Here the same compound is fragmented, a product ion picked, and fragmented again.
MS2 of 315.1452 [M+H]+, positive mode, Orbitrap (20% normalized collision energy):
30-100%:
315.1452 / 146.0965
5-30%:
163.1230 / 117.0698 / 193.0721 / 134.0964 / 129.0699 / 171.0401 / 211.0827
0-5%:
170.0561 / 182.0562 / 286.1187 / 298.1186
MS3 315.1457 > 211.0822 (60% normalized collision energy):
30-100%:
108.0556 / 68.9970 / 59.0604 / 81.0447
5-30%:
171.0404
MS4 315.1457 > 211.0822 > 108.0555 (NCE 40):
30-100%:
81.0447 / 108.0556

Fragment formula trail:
C16H19N4O3+ -(C8H8)-> C8H11N4O3+
Molecular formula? C16H18N4O3. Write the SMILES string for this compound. N1(C(=O)c2c[nH]c(=O)n(C)c2=O)CC(N)C(c2ccccc2)C1.
